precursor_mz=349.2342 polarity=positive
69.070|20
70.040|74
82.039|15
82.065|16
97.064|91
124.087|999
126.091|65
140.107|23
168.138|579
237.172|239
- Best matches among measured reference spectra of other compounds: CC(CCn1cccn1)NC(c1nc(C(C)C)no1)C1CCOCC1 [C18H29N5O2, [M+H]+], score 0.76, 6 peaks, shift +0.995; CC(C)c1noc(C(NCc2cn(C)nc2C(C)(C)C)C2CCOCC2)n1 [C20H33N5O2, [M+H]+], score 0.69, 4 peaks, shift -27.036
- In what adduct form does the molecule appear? [M+H]+
- Molecular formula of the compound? C17H28N6O2
- What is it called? [(oxan-4-yl)[3-(propan-2-yl)-1,2,4-oxadiazol-5-yl]methyl][4-(1H-1,2,4-triazol-1-yl)butan-2-yl]amine
- Assigned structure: C1(C(NC(C)CCn2cncn2)c2nc(C(C)C)no2)CCOCC1
- Which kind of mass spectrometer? Bruker timsTOF Pro 2
- Energy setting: 40 eV
- Collision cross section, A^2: 185.6
